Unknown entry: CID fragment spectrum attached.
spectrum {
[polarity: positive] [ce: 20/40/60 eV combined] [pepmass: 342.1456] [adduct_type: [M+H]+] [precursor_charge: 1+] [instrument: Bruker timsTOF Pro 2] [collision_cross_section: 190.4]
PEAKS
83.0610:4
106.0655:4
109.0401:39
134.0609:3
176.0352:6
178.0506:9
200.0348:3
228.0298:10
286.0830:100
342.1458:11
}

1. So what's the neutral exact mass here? 341.1376
2. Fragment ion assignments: 286.0830 C14H12N3O4+, 178.0506 C9H8NO3+, 176.0352 C9H6NO3+, 109.0401 C5H5N2O+, 83.0610 C4H7N2+
3. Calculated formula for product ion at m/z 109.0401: C5H5N2O+
4. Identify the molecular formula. C18H19N3O4
5. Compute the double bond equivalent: 11
6. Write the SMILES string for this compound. n1cc(C(=O)Nc2ccc3oc(C(=O)O)cc3c2)c(C)n1C(C)(C)C
